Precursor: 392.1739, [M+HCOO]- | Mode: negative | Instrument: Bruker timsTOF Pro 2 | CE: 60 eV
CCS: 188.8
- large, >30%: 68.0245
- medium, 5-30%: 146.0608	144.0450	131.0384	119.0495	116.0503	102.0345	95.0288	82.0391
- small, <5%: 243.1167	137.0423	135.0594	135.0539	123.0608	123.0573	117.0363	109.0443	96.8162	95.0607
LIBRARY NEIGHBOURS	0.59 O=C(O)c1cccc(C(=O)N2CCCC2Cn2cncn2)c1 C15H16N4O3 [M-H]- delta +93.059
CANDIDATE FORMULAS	C17H22FN5O2 (-0.2 ppm), C17H27F2NO2S (+7.6 ppm), C9H23F2N7O5 (+8.1 ppm); 38 CHNOPSFCl formulas within 10 ppm
FORMULA	C17H22FN5O2
PRECURSOR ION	C18H23FN5O4-
FRAGMENTS	146.0608 C9H8NO-, 144.0450 C9H6NO-, 119.0495 C8H7O-, 116.0503 C8H6N-, 102.0345 C7H4N-, 95.0288 C6H4F-, 82.0391 C3H4N3-, 68.0245 C2H2N3-
SMILES	O=C(CN1CCCC(O)(Cn2ccnn2)C1)NCc1ccccc1F
NAME	N-[(2-fluorophenyl)methyl]-2-{3-hydroxy-3-[(1H-1,2,3-triazol-1-yl)methyl]piperidin-1-yl}acetamide
